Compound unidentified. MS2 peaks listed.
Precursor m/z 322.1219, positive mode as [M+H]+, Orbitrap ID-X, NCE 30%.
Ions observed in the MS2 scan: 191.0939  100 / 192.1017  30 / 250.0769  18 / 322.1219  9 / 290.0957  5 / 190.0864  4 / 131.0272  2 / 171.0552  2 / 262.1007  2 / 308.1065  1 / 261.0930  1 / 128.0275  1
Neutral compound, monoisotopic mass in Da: 321.1147. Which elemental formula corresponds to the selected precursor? C15H20N3O3S+. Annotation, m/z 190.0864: C11H12NO2+. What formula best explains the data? C15H19N3O3S. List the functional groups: methoxy, aniline nitrogen, benzene ring. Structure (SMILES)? COCc1nsc(N2CCc3cc(OC)c(OC)cc3C2)n1. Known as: 6,7-dimethoxy-2-[3-(methoxymethyl)-1,2,4-thiadiazol-5-yl]-1,2,3,4-tetrahydroisoquinoline.
